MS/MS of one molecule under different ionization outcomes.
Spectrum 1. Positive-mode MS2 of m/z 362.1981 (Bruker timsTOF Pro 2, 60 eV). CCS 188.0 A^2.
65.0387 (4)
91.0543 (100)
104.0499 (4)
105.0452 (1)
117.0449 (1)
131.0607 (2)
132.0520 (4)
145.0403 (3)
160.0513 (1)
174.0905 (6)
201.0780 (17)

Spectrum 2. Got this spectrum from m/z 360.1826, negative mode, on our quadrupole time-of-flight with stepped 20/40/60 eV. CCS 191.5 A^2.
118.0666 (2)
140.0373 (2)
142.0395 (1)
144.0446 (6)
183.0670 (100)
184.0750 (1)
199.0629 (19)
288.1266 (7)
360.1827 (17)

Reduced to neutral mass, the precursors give 361.1908 from 362.1981 as [M+H]+, 361.1899 from 360.1826 as [M-H]-.
1. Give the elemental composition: C21H23N5O
2. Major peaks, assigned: from the [M+H]+ precursor, 104.0499 C7H6N+, 91.0543 C7H7+
3. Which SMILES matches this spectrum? Cc1nc2c3ccccc3nc(N(Cc3ccccc3)CC(C)(C)O)n2n1
